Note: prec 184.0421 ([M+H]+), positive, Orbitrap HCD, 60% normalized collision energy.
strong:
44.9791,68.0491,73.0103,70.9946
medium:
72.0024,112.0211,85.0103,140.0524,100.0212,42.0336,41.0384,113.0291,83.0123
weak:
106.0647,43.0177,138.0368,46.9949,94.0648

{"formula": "C8H9NO2S", "smiles": "n1c(C2CC2)sc(C(=O)O)c1C", "name": "2-cyclopropyl-4-methyl-1,3-thiazole-5-carboxylic acid"}
